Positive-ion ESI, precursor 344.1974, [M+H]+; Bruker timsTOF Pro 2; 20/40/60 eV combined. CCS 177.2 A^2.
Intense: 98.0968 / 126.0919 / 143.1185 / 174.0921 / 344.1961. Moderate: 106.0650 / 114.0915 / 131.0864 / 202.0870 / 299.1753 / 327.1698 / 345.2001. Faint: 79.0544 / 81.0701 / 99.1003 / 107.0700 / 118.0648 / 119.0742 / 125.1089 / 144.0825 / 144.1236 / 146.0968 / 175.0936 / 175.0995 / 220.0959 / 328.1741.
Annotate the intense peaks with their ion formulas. 174.0921 C11H12NO+, 143.1185 C7H15N2O+, 126.0919 C7H12NO+. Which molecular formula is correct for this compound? C19H25N3O3. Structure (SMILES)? CC1CCC(C(N)=O)CN1C(=O)Cc1ccc(N2CCCC2=O)cc1.
